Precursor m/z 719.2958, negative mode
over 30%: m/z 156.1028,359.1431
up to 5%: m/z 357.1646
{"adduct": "[2M-H]-", "neutral_mass": "360.1508", "formula": "C19H24N2O3S", "groups": "carboxylic acid; amide; benzene ring; piperidine; thiazole", "smiles": "C(CC1CCCCN1C(=O)CCCc1nc2ccccc2s1)C(=O)O", "instrument": "Bruker timsTOF Pro 2", "collision_energy": "stepped 20/40/60 eV", "ccs": "262.3"}
